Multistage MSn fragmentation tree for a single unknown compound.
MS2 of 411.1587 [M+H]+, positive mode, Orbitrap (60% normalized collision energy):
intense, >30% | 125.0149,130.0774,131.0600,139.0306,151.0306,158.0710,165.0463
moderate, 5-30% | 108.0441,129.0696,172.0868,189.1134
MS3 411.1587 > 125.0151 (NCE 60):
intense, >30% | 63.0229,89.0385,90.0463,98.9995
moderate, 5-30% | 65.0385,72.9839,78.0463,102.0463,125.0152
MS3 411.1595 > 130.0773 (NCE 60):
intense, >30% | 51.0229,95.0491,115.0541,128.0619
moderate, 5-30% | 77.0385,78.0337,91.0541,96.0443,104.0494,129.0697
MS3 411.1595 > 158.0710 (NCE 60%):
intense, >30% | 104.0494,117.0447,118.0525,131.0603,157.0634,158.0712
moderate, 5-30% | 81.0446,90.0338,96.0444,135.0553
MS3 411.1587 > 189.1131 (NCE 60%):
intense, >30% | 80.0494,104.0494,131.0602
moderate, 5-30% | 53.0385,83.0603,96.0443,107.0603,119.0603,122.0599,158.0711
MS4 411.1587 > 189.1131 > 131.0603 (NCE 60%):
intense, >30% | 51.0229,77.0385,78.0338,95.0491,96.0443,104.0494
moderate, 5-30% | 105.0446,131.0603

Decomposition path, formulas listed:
C22H24ClN4O2+ -(C15H18N4O2)-> C7H6Cl+
C22H24ClN4O2+ -(C12H14ClN4O2)-> C10H10+
C22H24ClN4O2+ -(C13H16ClNO2)-> C9H8N3+
C22H24ClN4O2+ -(C12H11ClO2)-> C10H13N4+ -(C2H6N2)-> C8H7N2+
{"formula": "C22H23ClN4O2", "smiles": "Cc1nccn1-c1ncccc1CNC(=O)C1(c2ccccc2Cl)CCOCC1"}
